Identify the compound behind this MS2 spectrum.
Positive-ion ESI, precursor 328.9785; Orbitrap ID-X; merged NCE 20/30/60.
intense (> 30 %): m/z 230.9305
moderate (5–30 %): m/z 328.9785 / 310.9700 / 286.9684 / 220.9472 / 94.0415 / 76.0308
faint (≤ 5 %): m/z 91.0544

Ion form [M+H]+; neutral M computed as 328.9785 - 1.0073 = 327.9712.
Elemental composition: C11H9IN2O2, +1.1 ppm, RDBE 8.
Consistent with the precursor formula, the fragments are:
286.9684 C9H8IN2O+, loss of C2H2O
230.9305 C7H4IO+, loss of C4H6N2O
76.0308 C6H4+, loss of C5H6IN2O2
Product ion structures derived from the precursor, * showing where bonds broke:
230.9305 *C(=O)c1cccc(I)c1
76.0308 *c1cccc(*)c1
These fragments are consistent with 3-iodo-N-(5-methyl-1,2-oxazol-3-yl)benzamide, C11H9IN2O2 (Cc1cc(NC(=O)c2cccc(I)c2)no1).
